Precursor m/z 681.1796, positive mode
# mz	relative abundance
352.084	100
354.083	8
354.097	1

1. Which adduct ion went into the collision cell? [2M+Na]+
2. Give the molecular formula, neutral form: C15H15N5O2S
3. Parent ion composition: C30H30N10NaO4S2+
4. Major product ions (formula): 352.084 C15H15N5NaO2S+
5. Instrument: Bruker timsTOF Pro 2
6. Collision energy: 40 eV
7. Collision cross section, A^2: 237.4
